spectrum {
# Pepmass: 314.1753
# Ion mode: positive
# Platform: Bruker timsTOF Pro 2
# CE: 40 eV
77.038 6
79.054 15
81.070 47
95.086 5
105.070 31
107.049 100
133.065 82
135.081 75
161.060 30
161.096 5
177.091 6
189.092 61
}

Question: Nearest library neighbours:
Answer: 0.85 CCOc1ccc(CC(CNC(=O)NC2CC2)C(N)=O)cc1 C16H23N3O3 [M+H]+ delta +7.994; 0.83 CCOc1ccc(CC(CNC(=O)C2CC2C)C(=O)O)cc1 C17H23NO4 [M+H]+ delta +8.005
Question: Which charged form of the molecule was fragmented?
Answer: [M+H-NH3]+
Question: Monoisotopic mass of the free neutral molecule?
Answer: 330.1943
Question: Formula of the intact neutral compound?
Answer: C19H26N2O3
Question: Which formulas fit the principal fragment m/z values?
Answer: 135.081 C9H11O+; 133.065 C9H9O+; 107.049 C7H7O+
Question: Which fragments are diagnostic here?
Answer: 107.049 = hydroxybenzyl, 77.038 = phenyl
Question: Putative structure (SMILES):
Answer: CCOc1ccc(CC(CNC(=O)C2CC=CCC2)C(N)=O)cc1
